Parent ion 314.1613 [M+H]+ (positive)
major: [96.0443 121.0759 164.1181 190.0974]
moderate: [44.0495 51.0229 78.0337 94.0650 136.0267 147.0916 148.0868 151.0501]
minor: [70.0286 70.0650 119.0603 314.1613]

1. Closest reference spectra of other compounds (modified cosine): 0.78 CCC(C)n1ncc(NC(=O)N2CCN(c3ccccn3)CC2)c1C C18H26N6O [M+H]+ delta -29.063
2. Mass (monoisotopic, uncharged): 313.1539
3. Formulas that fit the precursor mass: C16H19N5O2 (+0.5 ppm), C13H28FNO2S2 (-1.7 ppm), C13H23ClF3N3 (+2.4 ppm), C13H20FN5O3 (-3.2 ppm); 13 CHNOPSFCl formulas within 5 ppm
4. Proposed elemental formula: C16H19N5O2
5. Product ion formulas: 190.0974 C10H12N3O+; 164.1181 C9H14N3+; 151.0501 C7H7N2O2+; 136.0267 C6H4N2O2+; 121.0759 C7H9N2+; 96.0443 C5H6NO+; 78.0337 C5H4N+; 51.0229 C4H3+
6. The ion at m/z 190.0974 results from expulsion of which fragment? C6H8N2O
7. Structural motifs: methoxy, urea, pyridine, piperazine
8. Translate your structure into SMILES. COc1ncccc1NC(=O)N1CCN(c2ccccn2)CC1
9. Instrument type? Orbitrap ID-X, MSn scans merged into one pseudo-MS2
10. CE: stepped or merged NCE 15/20/40/60
